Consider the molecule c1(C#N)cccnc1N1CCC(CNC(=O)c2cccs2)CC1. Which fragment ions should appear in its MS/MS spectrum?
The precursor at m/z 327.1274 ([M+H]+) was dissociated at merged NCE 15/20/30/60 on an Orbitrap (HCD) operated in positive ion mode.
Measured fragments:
m/e, intensity (%), label
110.9895, 100, C5H3OS+
132.0553, 7, C7H6N3+
200.1181, 16, C12H14N3+
327.1273, 84, C17H19N4OS+
